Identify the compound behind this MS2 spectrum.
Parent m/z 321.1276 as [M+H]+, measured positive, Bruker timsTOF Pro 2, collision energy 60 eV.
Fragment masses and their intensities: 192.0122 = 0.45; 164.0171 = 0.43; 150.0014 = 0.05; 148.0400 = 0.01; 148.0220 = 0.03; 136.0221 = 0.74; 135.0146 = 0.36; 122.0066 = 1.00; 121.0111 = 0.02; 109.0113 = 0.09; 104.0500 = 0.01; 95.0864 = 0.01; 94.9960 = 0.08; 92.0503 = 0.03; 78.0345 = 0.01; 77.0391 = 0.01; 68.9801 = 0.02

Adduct [M+H]+ -> M = 321.1276 - 1.0073 = 320.1203 Da
56 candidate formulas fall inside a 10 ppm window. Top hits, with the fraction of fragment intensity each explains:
C16H20N2O3S +2.7 ppm, 95%
C11H21ClN6OS +5.4 ppm, 80%
C10H21N6O2PS +5.9 ppm, 86%
The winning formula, C16H20N2O3S, shows a +2.7 ppm deviation and RDBE 8.
MS2 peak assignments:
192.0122 C9H6NO2S+, loss of C7H15NO
164.0171 C8H6NOS+, loss of C8H15NO2
150.0014 C7H4NOS+, loss of C9H17NO2
136.0221 C7H6NS+, loss of C9H15NO3
135.0146 C7H5NS+, loss of C9H16NO3
122.0066 C6H4NS+, loss of C10H17NO3
109.0113 C6H5S+, loss of C10H16N2O3
92.0503 C6H6N+, loss of C10H15NO3S
Substructure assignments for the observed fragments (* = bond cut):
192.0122 *C(=O)c1ccc2c(c1)SCC(=O)N2
164.0171 *c1ccc2c(c1)SCC(=O)N2
Output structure CC1(C)CCC(CNC(=O)c2ccc3c(c2)SCC(=O)N3)O1, formula C16H20N2O3S.
